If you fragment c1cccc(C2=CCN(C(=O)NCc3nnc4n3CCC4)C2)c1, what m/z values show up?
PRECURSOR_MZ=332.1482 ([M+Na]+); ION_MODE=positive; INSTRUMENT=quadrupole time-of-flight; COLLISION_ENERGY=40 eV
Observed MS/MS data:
- 106.073	11
- 148.059	3
- 178.084	4
- 179.081	8
- 187.060	100
- 332.147	10
